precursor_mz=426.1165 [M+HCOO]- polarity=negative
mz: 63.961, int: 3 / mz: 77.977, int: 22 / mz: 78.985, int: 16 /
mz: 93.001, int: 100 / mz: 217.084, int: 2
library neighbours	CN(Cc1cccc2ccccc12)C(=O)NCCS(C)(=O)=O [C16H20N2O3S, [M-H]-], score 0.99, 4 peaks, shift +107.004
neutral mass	381.1181
candidate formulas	C17H23N3O3S2 (+0.6 ppm), C17H15N7O4 (-0.7 ppm), C17H20F5NOS (-0.7 ppm), C12H18F3N7O2S (-3.1 ppm), C11H26Cl2FN5O2S (+3.9 ppm); 126 CHNOPSFCl formulas within 10 ppm
formula	C17H23N3O3S2
fragments	93.001 C2H5O2S-; 78.985 CH3O2S-; 77.977 CH2O2S-; 63.961 O2S-
smiles	CC(CS(C)(=O)=O)NC(=O)N1CCC(c2nc3ccccc3s2)CC1
name	4-(1,3-benzothiazol-2-yl)-N-(1-methanesulfonylpropan-2-yl)piperidine-1-carboxamide
instrument	Bruker timsTOF Pro 2
collision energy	60 eV
ccs	205.0
